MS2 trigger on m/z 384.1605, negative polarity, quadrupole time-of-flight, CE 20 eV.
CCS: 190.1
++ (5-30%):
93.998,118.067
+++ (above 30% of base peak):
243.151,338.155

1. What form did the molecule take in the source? [M+HCOO]-
2. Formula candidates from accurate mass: C16H25N3O3S (+1.9 ppm), C13H23F6NO2 (-3.0 ppm), C21H22FNO2 (-3.4 ppm), C11H26ClN7OS (+4.4 ppm); 42 CHNOPSFCl formulas within 10 ppm
3. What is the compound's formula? C16H25N3O3S
4. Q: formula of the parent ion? C17H26N3O5S-
5. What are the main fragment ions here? 338.155 C16H24N3O3S-, 243.151 C15H19N2O-, 93.998 CH4NO2S-
6. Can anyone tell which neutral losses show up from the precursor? CH2O2 (formic acid from the adduct) to 338.155
7. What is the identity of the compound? 1-cyclohexyl-3-({4-[(methylsulfamoyl)methyl]phenyl}methyl)urea
8. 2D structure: CNS(=O)(=O)Cc1ccc(CNC(=O)NC2CCCCC2)cc1
